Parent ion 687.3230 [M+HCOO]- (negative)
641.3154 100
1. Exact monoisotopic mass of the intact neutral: 642.3251
2. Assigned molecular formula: C32H50O13
3. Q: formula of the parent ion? C33H51O15-
4. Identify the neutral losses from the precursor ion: CH2O2 (formic acid from the adduct) to 641.3154
5. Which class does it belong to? Terpene glycosides
6. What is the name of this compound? Steviolbioside
7. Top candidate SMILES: C=C1CC23CCC4C(C)(C(=O)O)CCCC4(C)C2CCC1(OC1OC(CO)C(O)C(O)C1OC1OC(CO)C(O)C(O)C1O)C3
8. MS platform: Orbitrap ID-X
9. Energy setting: NCE 15
